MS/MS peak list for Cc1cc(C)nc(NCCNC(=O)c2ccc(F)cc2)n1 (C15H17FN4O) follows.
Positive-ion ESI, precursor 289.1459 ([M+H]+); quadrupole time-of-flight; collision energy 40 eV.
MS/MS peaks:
mz_array: [123.0253,166.0673,150.1038,95.0300,124.0879,271.1358,107.0621]
intensity_array: [1.00,0.35,0.20,0.19,0.16,0.06,0.03]
label: ["C7H4FO+","C9H9FNO+",null,"C6H4F+",null,"C15H16FN4+",null]
